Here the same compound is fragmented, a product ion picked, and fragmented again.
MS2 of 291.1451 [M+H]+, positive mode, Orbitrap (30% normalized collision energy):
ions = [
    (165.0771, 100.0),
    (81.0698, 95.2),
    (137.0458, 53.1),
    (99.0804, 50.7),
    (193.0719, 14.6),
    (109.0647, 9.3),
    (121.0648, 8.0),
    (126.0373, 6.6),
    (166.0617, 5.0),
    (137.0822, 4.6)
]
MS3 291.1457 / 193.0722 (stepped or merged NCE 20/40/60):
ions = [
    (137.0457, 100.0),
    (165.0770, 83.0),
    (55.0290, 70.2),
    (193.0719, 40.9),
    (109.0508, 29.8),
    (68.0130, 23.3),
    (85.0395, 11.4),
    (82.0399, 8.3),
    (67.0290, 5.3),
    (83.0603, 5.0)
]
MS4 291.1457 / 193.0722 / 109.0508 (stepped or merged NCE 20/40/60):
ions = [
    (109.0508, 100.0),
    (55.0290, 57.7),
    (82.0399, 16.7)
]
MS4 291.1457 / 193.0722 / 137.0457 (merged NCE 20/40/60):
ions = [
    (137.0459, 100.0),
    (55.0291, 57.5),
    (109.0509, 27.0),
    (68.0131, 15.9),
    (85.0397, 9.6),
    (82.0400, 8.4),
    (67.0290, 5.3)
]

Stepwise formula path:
C14H19N4O3+, minus C6H10O gives C8H9N4O2+, minus C3H4O gives C5H5N4O+
{"formula": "C14H18N4O3", "smiles": "CCOc1cnc(-c2noc(C3(O)CCCCC3)n2)cn1"}
